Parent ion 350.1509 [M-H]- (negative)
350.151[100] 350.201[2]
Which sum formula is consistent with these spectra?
C20H21N3O3
Instrument:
Orbitrap ID-X
CE:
20% (normalized)
